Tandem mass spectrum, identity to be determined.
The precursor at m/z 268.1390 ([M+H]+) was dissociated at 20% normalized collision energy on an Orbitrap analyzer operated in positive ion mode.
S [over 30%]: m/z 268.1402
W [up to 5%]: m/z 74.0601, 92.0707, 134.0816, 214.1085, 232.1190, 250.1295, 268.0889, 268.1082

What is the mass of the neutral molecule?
267.1318
Calculated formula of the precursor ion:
C10H22NO7+
Label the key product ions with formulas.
250.1295 C10H20NO6+, 92.0707 C3H10NO2+
Which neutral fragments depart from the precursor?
H2O (water) to 250.1295
Give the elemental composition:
C10H21NO7
Rings/DBs:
1
Compound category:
Organooxygen compounds / Alcohols and polyols
Functional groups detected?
alcohol; secondary amine
Q: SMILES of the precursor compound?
OCC(CO)NC1CC(O)(CO)C(O)C(O)C1O
Name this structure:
voglibose
